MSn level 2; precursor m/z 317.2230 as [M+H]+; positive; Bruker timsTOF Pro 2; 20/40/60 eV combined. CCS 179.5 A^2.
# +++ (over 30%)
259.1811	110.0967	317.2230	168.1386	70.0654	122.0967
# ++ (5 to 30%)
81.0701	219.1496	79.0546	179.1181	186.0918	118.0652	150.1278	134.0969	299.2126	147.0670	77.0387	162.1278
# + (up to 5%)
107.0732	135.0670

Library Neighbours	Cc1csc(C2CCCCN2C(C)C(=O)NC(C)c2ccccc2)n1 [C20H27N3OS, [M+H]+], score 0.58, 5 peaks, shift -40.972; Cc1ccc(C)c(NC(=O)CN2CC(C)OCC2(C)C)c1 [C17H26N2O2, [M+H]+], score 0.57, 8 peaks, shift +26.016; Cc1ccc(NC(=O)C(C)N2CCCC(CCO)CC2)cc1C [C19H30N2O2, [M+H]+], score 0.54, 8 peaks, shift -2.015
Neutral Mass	316.2151
Candidate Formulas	C19H28N2O2 (+2.0 ppm), C14H28F4N2O (+6.2 ppm), C14H26F2N6 (-9.4 ppm), C17H27F3N2 (+9.8 ppm); 12 CHNOPSFCl formulas within 10 ppm
Formula	C19H28N2O2
Smiles	Cc1ccc(NC(=O)CN(C2CC2)C2CCCCC2O)c(C)c1
